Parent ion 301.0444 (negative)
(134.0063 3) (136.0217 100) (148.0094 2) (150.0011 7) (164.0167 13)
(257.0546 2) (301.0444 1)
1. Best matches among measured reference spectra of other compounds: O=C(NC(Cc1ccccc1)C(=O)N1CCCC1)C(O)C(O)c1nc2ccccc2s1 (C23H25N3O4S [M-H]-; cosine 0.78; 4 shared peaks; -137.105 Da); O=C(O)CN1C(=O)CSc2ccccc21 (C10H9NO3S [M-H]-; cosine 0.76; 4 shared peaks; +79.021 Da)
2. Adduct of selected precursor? [M-H]-
3. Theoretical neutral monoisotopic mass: 302.0525
4. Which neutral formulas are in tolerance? C9H14Cl2F2N4O (+1.3 ppm), C14H13ClF2O3 (-1.5 ppm), C15H11FN2O2S (-2.8 ppm), C16H12FO3P (+2.9 ppm), C13H5F3N6 (-3.6 ppm); 32 CHNOPSFCl formulas within 5 ppm
5. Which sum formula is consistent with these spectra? C15H11FN2O2S
6. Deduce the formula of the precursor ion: C15H10FN2O2S-
7. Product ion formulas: 164.0167 C8H6NOS-; 150.0011 C7H4NOS-; 136.0217 C7H6NS-
8. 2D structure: O=c1sc2ccccc2n1CC(=O)Nc1cccc(F)c1
9. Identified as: N-(3-fluorophenyl)-2-(2-oxo-1,3-benzothiazol-3(2H)-yl)acetamide
10. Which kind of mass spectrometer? Orbitrap ID-X
11. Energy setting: 30% (normalized)
